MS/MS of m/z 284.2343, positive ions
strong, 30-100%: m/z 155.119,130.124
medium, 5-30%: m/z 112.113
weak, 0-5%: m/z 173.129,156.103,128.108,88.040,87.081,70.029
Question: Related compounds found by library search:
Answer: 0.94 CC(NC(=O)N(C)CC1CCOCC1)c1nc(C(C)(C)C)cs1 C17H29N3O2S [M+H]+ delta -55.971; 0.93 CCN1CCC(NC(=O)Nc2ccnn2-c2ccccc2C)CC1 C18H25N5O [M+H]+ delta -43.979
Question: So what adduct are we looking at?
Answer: [M+H]+
Question: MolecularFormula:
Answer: C15H29N3O2
Question: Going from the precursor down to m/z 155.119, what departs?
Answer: C7H15NO
Question: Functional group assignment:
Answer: tertiary amine; urea; morpholine
Question: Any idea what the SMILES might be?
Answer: CCC1(C)CN(C(=O)NC2CCC(N(C)C)C2)CCO1
Question: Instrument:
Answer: Bruker timsTOF Pro 2
Question: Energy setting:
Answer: 40 eV
